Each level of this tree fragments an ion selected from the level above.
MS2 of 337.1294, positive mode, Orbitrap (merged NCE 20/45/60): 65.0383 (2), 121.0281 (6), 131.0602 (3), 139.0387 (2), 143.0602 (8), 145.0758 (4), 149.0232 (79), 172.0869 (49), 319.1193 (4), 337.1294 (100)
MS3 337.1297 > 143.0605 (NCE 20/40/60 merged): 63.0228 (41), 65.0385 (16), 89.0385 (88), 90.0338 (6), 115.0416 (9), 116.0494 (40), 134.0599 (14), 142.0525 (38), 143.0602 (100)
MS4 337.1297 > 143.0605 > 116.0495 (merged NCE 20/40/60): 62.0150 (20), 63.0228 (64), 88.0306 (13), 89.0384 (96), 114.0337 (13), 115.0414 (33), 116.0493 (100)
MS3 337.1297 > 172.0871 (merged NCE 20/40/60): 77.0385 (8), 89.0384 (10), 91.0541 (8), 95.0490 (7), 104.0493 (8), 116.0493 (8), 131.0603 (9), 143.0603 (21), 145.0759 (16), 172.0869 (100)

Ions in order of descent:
C18H17N4O3+ -(C9H10N2O3)-> C9H7N2+ -(CHN)-> C8H6N+
C18H17N4O3+ -(C8H7NO3)-> C10H10N3+
{"adduct": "[M+H]+", "formula": "C18H16N4O3", "smiles": "Cn1cc(-c2ccc(CNC(=O)c3ccc4c(c3)OCO4)cn2)cn1"}
